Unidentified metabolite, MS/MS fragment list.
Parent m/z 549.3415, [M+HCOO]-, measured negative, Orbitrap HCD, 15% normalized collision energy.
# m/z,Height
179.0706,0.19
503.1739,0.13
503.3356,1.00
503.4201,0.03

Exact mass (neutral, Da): 504.3451. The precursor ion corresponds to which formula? C31H49O8-. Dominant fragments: 503.3356 C30H47O6-. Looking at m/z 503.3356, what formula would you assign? C30H47O6-. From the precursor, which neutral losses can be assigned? CH2O2 (formic acid from the adduct) to 503.3356. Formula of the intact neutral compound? C30H48O6. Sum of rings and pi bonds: 7. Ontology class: Triterpenoids. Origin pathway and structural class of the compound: Terpenoids; Triterpenoids. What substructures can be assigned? carboxylic acid; alcohol. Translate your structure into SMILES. C12C3=CCC4C5(C)CC(O)C(O)C(C)(CO)C5CCC4(C)C3(C)CCC1(C(=O)O)CCC(C)C2(C)O. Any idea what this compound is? Myrianthic acid. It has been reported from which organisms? Rubus coreanus, Rosa laevigata, Myrianthus arboreus, Actinidia chinensis and 9 more.
